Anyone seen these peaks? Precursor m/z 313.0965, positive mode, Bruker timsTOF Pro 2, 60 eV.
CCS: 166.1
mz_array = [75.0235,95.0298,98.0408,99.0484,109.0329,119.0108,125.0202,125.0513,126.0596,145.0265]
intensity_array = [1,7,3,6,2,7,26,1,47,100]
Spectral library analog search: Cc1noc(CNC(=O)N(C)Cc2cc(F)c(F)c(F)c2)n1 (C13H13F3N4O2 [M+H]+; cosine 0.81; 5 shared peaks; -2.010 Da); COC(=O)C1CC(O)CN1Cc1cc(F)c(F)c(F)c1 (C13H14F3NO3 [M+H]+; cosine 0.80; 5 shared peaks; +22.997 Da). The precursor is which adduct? [M+H]+. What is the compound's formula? C15H12F4N2O. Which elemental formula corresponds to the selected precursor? C15H13F4N2O+. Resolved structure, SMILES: CC(=O)Nc1cc(NCc2cc(F)c(F)cc2F)ccc1F.
